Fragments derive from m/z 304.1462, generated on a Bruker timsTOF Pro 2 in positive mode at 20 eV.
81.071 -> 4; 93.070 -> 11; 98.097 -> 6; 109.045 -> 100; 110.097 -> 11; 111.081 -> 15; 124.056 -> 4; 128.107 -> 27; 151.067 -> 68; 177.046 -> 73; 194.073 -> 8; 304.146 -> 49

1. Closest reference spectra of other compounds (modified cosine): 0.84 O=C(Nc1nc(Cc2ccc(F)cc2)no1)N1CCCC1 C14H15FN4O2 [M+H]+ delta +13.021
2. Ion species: [M+H]+
3. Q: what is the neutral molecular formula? C16H18FN3O2
4. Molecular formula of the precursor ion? C16H19FN3O2+
5. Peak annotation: 177.046 C9H6FN2O+; 151.067 C8H8FN2+; 109.045 C7H6F+
6. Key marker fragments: 109.045 = fluorobenzyl
7. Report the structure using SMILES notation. Fc1ccc(Cc2noc(NC3CCOC3C3CC3)n2)cc1
8. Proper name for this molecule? N-(2-cyclopropyloxolan-3-yl)-3-[(4-fluorophenyl)methyl]-1,2,4-oxadiazol-5-amine
